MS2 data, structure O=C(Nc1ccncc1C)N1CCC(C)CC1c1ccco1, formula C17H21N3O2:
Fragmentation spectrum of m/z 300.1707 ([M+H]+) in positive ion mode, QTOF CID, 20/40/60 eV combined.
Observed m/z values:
> [77.0390, 2.0]
> [81.0338, 16.4]
> [91.0545, 3.0]
> [93.0703, 2.8]
> [109.0765, 12.6]
> [110.0602, 3.8]
> [135.0559, 100.0]
> [149.0600, 2.3]
> [149.0965, 11.5]
> [164.1073, 2.3]
> [166.1229, 34.7]
> [192.1023, 6.0]
> [300.1712, 34.7]
